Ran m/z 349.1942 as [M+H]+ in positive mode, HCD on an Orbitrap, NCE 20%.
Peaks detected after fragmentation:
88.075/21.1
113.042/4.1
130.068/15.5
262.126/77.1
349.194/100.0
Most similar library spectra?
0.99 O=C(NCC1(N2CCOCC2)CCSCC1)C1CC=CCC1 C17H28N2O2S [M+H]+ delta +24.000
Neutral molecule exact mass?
348.1871
Assigned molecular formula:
C19H28N2O2S
What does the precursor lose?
C4H9NO (morpholine) to 262.126
Total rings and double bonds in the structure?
7
Which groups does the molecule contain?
amide, tertiary amine, thioether, benzene ring, morpholine
Structural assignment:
Cc1cccc(CC(=O)NCC2(N3CCOCC3)CCSCC2)c1
